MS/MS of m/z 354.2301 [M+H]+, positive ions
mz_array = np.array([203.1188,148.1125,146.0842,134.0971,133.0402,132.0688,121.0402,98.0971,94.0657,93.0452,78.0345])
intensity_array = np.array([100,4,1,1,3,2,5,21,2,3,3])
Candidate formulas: C14H29F2N5O3 (-2.9 ppm), C20H27N5O (+3.6 ppm), C15H33FN3O3P (-4.3 ppm), C12H31N7O3S (+5.4 ppm); 22 CHNOPSFCl formulas within 10 ppm. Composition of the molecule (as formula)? C20H27N5O. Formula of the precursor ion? C20H28N5O+. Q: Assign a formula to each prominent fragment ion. 203.1188 C12H15N2O+; 121.0402 C6H5N2O+; 98.0971 C6H12N+. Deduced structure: O=C(c1ccc(N2CCCCCC2)nc1)N1CCCC(c2ccn[nH]2)C1. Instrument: Bruker timsTOF Pro 2. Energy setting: 60 eV.
